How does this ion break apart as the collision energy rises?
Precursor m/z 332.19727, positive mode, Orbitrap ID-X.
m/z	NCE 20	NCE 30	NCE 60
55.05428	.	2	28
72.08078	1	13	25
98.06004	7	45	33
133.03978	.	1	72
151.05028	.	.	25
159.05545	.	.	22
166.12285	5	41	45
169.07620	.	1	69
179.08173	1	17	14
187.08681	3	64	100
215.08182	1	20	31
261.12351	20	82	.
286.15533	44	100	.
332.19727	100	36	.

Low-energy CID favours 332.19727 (C18H26N3O3+), whereas high-energy CID favours 187.08681 (C11H11N2O+).
Q: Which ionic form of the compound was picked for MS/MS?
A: [M+H]+
Q: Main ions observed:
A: 286.15533 C16H20N3O2+, 261.12351 C14H17N2O3+, 215.08182 C12H11N2O2+, 187.08681 C11H11N2O+, 179.08173 C9H11N2O2+, 169.07620 C11H9N2+, 166.12285 C10H16NO+, 159.05545 C9H7N2O+
Q: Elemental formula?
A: C18H25N3O3
Q: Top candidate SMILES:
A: CCOC(=O)c1cccnc1N1CCC(C(=O)N2CCCC2)CC1
